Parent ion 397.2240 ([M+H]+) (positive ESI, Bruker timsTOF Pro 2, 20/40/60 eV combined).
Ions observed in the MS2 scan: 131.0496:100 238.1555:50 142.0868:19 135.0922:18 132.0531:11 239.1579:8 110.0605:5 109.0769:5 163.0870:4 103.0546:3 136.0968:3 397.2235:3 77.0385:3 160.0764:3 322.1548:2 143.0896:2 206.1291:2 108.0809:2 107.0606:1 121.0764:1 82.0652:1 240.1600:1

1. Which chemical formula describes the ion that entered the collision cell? C22H29N4O3+
2. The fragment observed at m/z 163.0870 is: C9H11N2O+
3. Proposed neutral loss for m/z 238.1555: C10H9NO
4. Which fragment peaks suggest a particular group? 77.0385 = phenyl
5. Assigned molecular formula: C22H28N4O3
6. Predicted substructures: lactam, methoxy, secondary amine, benzene ring, furan, pyrazole
7. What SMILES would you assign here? COCCN1C(=O)CC(CNCc2cc3ccccc3o2)C1c1cnn(C)c1C
